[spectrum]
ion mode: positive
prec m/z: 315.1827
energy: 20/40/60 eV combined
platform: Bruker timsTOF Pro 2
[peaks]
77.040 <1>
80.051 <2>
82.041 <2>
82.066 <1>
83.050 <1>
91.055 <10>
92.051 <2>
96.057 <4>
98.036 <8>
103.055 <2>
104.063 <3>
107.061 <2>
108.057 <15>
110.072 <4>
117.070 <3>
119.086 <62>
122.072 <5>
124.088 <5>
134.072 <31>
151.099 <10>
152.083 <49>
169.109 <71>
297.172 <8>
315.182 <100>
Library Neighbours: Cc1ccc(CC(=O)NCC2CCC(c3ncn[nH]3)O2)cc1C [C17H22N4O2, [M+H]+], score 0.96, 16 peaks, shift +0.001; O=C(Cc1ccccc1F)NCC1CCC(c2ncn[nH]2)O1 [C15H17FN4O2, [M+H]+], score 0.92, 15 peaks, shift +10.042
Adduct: [M+H]+
Candidate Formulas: C8H24FN8O2P (+3.3 ppm), C17H22N4O2 (+3.7 ppm), C12H20F2N8 (-7.9 ppm); 26 CHNOPSFCl formulas within 10 ppm
Formula: C17H22N4O2
Fragments: 169.109 C7H13N4O+, 152.083 C7H10N3O+, 134.072 C7H8N3+, 119.086 C9H11+, 108.057 C5H6N3+
Smiles: Cc1ccc(C)c(CC(=O)NCC2CCC(c3ncn[nH]3)O2)c1
